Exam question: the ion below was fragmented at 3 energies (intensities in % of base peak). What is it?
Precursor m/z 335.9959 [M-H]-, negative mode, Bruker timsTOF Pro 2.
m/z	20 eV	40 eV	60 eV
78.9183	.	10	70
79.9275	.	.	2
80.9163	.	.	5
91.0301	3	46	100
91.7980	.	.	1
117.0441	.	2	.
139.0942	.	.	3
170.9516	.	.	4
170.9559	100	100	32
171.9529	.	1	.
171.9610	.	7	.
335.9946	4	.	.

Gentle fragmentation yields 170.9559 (C5H4BrN2-) as the main ion, while stronger fragmentation makes 91.0301 (C5H3N2-) the main ion.
1. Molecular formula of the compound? C11H11BrF3N3O
2. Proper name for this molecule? 1-(3-bromopyridin-4-yl)-3-[1-(trifluoromethyl)cyclobutyl]urea
3. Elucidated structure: O=C(Nc1ccncc1Br)NC1(C(F)(F)F)CCC1
